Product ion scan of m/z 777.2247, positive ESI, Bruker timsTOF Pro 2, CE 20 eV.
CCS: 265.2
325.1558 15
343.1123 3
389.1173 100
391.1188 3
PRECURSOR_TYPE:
[2M+H]+
Provide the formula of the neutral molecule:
C19H20N2O5S
Can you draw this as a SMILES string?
CNC(=O)c1ccc(CS(=O)(=O)N2CCc3ccccc3C2C(=O)O)cc1
